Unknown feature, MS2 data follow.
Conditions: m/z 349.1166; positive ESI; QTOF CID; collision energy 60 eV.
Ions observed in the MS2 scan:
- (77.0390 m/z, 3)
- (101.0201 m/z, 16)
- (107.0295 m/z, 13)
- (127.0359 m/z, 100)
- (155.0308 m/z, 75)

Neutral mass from [M+H]+: 349.1166 - 1.0073 = 348.1093 Da.
Of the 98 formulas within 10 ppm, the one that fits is C18H15F3N2O2 (+2.2 ppm, RDBE 11).
Breaking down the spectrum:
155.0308 C8H5F2O+, loss of C10H11FN2O
127.0359 C7H5F2+, loss of C11H11FN2O2
107.0295 C7H4F+, loss of C11H12F2N2O2
Formula C18H15F3N2O2 - structure Cc1cc(C(=O)N2CCC(=O)N(C)c3cc(F)ccc32)c(F)cc1F.
